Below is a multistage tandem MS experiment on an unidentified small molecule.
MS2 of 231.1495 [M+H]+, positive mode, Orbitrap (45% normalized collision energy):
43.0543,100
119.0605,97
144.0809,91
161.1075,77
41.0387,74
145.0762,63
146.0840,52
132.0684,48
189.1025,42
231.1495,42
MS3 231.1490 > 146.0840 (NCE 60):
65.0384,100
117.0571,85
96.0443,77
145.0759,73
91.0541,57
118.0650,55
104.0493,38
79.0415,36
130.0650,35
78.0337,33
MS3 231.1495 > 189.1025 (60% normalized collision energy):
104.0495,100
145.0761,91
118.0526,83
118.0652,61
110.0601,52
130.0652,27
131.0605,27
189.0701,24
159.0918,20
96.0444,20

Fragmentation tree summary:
C14H19N2O+ -(C5H9O)-> C9H10N2+
C14H19N2O+ -(C3H6)-> C11H13N2O+
Which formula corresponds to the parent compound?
C14H18N2O
Molecule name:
ibudilast
Top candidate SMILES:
CC(C)C(=O)c1c(C(C)C)nn2ccccc12
